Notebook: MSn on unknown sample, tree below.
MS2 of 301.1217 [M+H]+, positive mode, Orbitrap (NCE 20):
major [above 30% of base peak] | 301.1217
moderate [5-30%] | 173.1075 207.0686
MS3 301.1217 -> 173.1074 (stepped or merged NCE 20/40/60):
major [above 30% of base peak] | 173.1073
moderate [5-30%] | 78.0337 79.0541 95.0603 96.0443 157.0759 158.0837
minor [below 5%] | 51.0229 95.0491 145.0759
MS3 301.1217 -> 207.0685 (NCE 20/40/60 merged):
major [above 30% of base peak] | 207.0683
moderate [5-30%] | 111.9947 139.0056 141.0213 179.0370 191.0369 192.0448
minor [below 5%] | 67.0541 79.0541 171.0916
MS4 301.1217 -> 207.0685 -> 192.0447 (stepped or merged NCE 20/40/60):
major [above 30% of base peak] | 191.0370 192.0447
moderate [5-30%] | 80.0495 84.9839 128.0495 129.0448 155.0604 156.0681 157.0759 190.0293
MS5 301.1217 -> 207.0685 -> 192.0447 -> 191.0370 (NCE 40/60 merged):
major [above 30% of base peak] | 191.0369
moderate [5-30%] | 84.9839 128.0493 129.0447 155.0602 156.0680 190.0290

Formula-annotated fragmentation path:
C16H18ClN4+ -(C5H5ClN2)-> C11H13N2+
C16H18ClN4+ -(C5H6N2)-> C11H12ClN2+ -(CH3)-> C10H9ClN2+ -(H)-> C10H8ClN2+
Question: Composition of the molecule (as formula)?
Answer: C16H17ClN4
Question: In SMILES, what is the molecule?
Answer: Clc1cnccc1N1CCC2CN(c3ccccn3)CC21
